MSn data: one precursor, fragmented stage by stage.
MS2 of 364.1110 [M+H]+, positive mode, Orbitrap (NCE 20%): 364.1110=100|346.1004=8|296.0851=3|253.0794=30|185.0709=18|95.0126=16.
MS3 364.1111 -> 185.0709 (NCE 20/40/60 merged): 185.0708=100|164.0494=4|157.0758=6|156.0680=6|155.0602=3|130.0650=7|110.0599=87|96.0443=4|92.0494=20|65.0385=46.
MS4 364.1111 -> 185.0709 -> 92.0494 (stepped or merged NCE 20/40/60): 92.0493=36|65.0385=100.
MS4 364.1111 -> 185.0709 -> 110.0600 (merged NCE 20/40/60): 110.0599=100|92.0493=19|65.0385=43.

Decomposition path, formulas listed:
C20H18N3O2S+ -(C9H9NOS)-> C11H9N2O+ -(C5H3NO)-> C6H6N+
Which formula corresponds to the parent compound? C20H17N3O2S
Tentative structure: c1(CN(C(=O)c2ccco2)c2nc3ccc(CC)cc3s2)ccccn1
